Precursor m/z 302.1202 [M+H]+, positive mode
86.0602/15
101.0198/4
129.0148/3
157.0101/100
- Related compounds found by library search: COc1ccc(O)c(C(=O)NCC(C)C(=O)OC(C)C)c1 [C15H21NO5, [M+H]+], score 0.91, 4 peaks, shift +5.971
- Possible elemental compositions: C7H17F2N7O2S (-1.1 ppm), C14H17F2NO4 (+1.2 ppm), C8H18F2N5O3P (+4.6 ppm), C11H24ClNO4S (+4.9 ppm); 37 CHNOPSFCl formulas within 10 ppm
- What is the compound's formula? C14H17F2NO4
- Product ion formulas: 157.0101 C7H3F2O2+; 101.0198 C5H3F2+; 86.0602 C4H8NO+
- Report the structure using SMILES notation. COCCC1COCCN1C(=O)c1ccc(O)c(F)c1F
- Instrument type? Bruker timsTOF Pro 2
- Energy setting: 40 eV
- CCS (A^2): 159.9
